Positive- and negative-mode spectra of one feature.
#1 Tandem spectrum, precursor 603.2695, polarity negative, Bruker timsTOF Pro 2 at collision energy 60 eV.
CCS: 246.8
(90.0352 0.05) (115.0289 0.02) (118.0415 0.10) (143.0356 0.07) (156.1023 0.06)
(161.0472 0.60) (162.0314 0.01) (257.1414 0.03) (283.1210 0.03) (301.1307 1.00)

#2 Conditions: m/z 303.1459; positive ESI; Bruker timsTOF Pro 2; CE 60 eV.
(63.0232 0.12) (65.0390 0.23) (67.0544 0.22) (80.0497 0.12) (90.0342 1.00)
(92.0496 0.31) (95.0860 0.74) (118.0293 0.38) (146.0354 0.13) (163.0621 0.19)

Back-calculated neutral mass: 302.1384 from 603.2695 as [2M-H]-, 302.1386 from 303.1459 as [M+H]+.
{"formula": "C15H18N4O3", "fragments": "from the [M+H]+ precursor, 163.0621 C7H7N4O+, 95.0860 C7H11+, 92.0496 C6H6N+, 67.0544 C5H7+, 65.0390 C5H5+", "smiles": "c1cc2[nH]nnc2cc1C(=O)NC1(C)CCCCC1C(=O)O"}
